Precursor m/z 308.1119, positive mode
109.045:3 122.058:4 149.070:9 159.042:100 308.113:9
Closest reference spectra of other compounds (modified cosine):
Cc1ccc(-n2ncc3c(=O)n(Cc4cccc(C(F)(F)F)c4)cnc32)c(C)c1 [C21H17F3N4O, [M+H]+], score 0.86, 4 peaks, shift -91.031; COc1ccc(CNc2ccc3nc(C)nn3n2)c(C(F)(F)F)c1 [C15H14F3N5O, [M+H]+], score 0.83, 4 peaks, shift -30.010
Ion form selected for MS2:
[M+H]+
Possible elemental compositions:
C9H18N5O5P (+0.2 ppm), C14H12F3N5 (+0.5 ppm), C13H19F2NO3S (-2.4 ppm), C15H17NO6 (-3.1 ppm), C11H13F4N5O (-3.3 ppm); 16 CHNOPSFCl formulas within 5 ppm
Which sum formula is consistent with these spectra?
C14H12F3N5
SMILES:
Cc1cc(NCc2ccc(C(F)(F)F)cc2)n2ncnc2n1
Instrument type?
Orbitrap ID-X
CE:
45% (normalized)
